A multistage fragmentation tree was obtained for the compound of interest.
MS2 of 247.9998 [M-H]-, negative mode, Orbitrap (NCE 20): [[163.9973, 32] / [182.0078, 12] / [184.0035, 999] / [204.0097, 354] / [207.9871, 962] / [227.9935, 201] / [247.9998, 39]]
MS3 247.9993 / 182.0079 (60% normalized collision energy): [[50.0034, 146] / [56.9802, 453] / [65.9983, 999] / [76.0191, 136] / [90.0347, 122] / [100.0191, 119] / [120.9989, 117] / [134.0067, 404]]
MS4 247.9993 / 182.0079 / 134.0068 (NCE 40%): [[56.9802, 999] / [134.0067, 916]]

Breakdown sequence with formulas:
C9H5F3NO2S-, minus CF2O gives C8H5FNOS-, minus CHFO gives C7H4NS-
FORMULA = C9H6F3NO2S
SMILES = O=C(O)c1cc2sccc2n1CC(F)(F)F
